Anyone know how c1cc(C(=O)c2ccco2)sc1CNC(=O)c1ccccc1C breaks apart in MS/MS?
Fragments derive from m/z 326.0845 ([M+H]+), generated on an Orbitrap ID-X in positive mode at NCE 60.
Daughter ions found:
91.054 Th / 22 (C7H7+), 95.013 Th / 25 (C5H3O2+), 109.065 Th / 4, 110.990 Th / 4 (C5H3OS+), 119.049 Th / 34 (C8H7O+), 134.018 Th / 3 (C8H6S+), 135.026 Th / 2 (C8H7S+), 163.021 Th / 100 (C9H7OS+), 191.016 Th / 12 (C10H7O2S+)
